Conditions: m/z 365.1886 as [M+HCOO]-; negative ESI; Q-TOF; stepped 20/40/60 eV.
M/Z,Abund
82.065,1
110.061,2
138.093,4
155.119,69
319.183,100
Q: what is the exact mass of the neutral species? 320.1900. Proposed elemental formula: C18H25FN2O2. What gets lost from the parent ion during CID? CH2O2 (formic acid from the adduct) to 319.183. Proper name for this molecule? N-ethyl-1-[3-(3-fluorophenyl)butanamido]cyclopentane-1-carboxamide. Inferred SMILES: CCNC(=O)C1(NC(=O)CC(C)c2cccc(F)c2)CCCC1.
